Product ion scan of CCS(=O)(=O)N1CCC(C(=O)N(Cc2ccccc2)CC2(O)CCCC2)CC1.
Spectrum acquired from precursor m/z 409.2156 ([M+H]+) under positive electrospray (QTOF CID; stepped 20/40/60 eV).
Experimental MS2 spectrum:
81.070 (9), 82.065 (5), 84.081 (19), 91.055 (86), 122.027 (15), 171.117 (6), 176.074 (30), 188.144 (28), 204.069 (7), 311.141 (6), 391.206 (100)
